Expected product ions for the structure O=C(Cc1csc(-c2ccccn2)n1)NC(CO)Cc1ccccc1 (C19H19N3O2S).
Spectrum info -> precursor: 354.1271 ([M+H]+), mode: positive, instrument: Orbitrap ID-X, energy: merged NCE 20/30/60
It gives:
[70.995, 0.20]
[91.054, 0.68] <C7H7+>
[105.044, 0.08]
[105.070, 0.08] <C8H9+>
[117.070, 0.26] <C9H9+>
[134.096, 0.05] <C9H12N+>
[175.032, 0.85] <C9H7N2S+>
[202.044, 0.59] <C10H8N3S+>
[203.028, 0.09] <C10H7N2OS+>
[221.038, 0.18]
[336.117, 1.00] <C19H18N3OS+>
[354.127, 0.09] <C19H20N3O2S+>
